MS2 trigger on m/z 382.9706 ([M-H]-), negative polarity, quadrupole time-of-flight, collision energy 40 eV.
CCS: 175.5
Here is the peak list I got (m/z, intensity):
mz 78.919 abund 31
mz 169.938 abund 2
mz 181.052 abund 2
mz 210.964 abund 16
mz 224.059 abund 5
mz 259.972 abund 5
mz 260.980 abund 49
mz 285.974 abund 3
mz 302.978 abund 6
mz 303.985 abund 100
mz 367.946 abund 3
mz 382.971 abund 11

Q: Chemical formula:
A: C14H13BrN2O4S
Q: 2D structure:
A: COc1cc(S(=O)(=O)Nc2ccccc2C(N)=O)ccc1Br
